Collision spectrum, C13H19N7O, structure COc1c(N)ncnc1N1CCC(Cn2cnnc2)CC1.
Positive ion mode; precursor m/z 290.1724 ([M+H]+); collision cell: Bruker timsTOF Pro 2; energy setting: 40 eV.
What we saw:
strong (>30%): 177.0781 [C8H9N4O+] 191.0937 [C9H11N4O+] 206.1170 221.1406 [C11H17N4O+]
medium (5-30%): 96.0818 [C6H10N+] 111.0433 125.0562 126.0559 137.0467 [C5H5N4O+] 138.0540 139.0633 [C5H7N4O+] 152.0704 153.0779 [C6H9N4O+] 164.0798 165.0783 [C7H9N4O+] 167.0936 [C7H11N4O+] 190.0983 [C10H12N3O+] 205.1090 [C10H13N4O+]
